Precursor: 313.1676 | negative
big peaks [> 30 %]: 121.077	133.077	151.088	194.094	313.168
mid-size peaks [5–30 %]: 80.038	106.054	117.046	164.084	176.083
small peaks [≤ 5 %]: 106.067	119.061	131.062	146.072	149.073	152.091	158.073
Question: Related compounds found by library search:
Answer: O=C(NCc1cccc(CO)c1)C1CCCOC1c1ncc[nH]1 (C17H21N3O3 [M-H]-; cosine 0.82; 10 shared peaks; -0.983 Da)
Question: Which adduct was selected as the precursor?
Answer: [M-H]-
Question: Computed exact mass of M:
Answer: 314.1743
Question: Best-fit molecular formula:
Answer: C17H22N4O2
Question: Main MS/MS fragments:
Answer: 194.094 C9H12N3O2-, 151.088 C8H11N2O-, 133.077 C8H9N2-, 121.077 C7H9N2-, 117.046 C7H5N2-
Question: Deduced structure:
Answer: O1CCCC(C(=O)NCCc2ncccc2C)C1c1ncc[nH]1
Question: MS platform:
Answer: Bruker timsTOF Pro 2
Question: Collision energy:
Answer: stepped 20/40/60 eV
Question: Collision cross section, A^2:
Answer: 175.8
